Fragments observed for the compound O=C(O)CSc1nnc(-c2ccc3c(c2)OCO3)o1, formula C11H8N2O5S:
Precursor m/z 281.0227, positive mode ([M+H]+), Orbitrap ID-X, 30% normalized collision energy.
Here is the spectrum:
strong (>30%): 147.031 148.039 149.023 179.003
medium (5-30%): 147.044 203.045 235.017 281.023
